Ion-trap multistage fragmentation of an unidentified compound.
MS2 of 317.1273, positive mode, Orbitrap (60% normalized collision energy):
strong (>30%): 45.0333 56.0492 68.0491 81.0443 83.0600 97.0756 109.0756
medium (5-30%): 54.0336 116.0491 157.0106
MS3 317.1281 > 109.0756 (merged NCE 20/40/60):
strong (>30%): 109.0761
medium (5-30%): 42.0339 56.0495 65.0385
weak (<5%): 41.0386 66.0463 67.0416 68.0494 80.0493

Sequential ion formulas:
C12H21N4O4S+ -(C6H12N2O4S)-> C6H9N2+
Ion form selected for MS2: [M+H]+
Formula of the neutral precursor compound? C12H20N4O4S
Proposed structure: C(OC)C(=O)N1CCN(S(=O)(=O)c2c(C)cnn2C)CC1
